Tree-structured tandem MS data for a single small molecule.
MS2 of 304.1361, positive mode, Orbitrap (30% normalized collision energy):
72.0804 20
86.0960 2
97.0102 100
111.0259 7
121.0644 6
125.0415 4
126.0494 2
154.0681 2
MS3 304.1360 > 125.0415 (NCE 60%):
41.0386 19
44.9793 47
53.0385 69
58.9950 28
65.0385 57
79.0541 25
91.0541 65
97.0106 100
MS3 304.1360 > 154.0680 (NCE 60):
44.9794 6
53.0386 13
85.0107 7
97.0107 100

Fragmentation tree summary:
C17H22NO2S+ -(C10H13NO2)-> C7H9S+
C17H22NO2S+ -(C9H10O2)-> C8H12NS+
1. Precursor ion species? [M+H]+
2. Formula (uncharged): C17H21NO2S
3. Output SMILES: CCCN(Cc1ccsc1)C(=O)C(C)Oc1ccccc1
